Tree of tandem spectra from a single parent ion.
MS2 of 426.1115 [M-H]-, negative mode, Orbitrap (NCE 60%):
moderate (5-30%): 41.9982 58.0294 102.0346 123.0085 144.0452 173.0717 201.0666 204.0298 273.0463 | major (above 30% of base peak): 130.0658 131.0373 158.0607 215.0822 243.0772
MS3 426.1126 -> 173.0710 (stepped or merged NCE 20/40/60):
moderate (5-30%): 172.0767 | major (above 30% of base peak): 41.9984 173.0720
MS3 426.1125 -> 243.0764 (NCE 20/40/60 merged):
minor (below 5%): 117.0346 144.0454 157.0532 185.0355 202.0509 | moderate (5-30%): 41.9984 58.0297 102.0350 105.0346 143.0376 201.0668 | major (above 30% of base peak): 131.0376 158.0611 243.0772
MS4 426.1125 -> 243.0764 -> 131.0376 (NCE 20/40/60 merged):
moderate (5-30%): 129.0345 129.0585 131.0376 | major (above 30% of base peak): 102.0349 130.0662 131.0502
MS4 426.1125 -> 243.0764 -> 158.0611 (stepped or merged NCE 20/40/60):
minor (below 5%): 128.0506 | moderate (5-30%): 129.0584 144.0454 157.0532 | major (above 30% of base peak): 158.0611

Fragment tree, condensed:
C21H20N3O5S- -(C11H11NO4S)-> C10H9N2O-
C21H20N3O5S- -(C8H9NO2S)-> C13H11N2O3- -(C3H3NO2)-> C10H8NO-
- Candidate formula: C21H21N3O5S
- Canonical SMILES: COc1ccc(-c2c(C)noc2NC(C)=O)cc1S(=O)(=O)N1CCc2ccccc21
- What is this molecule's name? N-{4-[3-(2,3-DIHYDRO-1H-INDOLE-1-SULFONYL)-4-METHOXYPHENYL]-3-METHYL-1,2-OXAZOL-5-YL}ACETAMIDE
